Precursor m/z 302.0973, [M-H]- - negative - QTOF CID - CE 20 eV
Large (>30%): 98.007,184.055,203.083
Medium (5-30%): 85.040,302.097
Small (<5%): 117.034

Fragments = 203.083 C11H11N2O2-, 184.055 C7H10N3OS-, 98.007 C4H4NS-, 85.040 C3H5N2O-
Formula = C15H17N3O2S
Smiles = Cc1ncc(C(=O)NCCNC(=O)Cc2ccccc2)s1
